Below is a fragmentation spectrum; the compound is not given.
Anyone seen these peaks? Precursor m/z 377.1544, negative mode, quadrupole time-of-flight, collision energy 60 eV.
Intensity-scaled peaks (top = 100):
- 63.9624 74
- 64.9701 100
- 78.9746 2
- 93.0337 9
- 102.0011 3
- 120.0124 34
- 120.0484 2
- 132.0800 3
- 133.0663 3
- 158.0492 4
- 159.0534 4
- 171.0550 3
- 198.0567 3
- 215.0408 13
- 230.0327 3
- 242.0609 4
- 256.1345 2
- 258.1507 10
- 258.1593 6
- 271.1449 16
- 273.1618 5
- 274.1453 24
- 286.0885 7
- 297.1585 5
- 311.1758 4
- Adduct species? [M-H]-
- neutral_monoisotopic_mass: 378.1613
- Formula, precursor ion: C19H25N2O4S-
- Main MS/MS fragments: 258.1507 C16H20NO2-, 120.0124 C3H6NO2S-, 93.0337 C6H5O-, 64.9701 HO2S-, 63.9624 O2S-
- Looking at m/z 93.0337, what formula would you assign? C6H5O-
- Write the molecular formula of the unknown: C19H26N2O4S
- Detected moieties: amide, sulfonamide, benzene ring, piperidine
- Structure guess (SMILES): C=CCNS(=O)(=O)c1cccc(C(=O)N2CCC(C3CCCO3)CC2)c1
- Which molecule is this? 3-[4-(oxolan-2-yl)piperidine-1-carbonyl]-N-(prop-2-en-1-yl)benzene-1-sulfonamide
